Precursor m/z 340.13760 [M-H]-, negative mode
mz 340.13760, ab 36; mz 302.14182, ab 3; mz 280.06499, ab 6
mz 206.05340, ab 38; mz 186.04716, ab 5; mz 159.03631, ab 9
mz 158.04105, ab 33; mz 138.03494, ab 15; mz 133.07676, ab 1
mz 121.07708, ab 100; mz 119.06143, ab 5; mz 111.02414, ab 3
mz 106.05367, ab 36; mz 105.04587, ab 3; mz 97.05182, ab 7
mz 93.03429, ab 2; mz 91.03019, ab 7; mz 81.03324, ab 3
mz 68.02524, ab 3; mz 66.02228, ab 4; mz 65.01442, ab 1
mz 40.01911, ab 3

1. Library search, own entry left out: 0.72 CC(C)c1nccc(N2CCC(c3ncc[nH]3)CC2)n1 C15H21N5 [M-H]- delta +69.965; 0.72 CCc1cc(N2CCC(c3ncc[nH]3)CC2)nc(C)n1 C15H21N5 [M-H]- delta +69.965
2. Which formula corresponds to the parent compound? C18H17F2N5
3. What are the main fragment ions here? 206.05340 C10H6F2N3-; 158.04105 C10H5FN-; 121.07708 C7H9N2-
4. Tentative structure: c1(N2CCC(c3ncc[nH]3)CC2)ccc(-c2c(F)cccc2F)nn1
5. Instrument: Orbitrap ID-X, MSn scans merged into one pseudo-MS2
6. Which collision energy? merged NCE 20/40/45/60
